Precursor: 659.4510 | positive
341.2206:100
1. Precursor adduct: [2M+Na]+
2. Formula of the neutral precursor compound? C19H30N2O2
3. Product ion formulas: 341.2206 C19H30N2NaO2+
4. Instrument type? Bruker timsTOF Pro 2
5. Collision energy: 40 eV
6. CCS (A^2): 261.6
